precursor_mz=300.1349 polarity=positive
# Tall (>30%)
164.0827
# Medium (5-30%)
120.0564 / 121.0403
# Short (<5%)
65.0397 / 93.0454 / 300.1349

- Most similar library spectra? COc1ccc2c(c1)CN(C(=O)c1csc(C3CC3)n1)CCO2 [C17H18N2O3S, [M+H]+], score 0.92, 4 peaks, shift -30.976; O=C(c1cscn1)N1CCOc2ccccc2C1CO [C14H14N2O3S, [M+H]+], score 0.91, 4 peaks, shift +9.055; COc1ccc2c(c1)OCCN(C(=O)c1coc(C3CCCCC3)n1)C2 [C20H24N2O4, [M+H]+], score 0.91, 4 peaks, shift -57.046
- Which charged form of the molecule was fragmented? [M+H]+
- Mass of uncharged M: 299.1270
- Formula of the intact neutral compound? C16H17N3O3
- Main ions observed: 164.0827 C8H10N3O+, 121.0403 C6H5N2O+, 120.0564 C6H6N3+, 93.0454 C5H5N2+
- SMILES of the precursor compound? COc1ccc2c(c1)OCCN(C(=O)c1ccc(C)nn1)C2
- Compound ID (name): 8-methoxy-4-(6-methylpyridazine-3-carbonyl)-2,3,4,5-tetrahydro-1,4-benzoxazepine
- Instrument: Bruker timsTOF Pro 2
- Collision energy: stepped 20/40/60 eV
- Collision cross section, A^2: 166.7
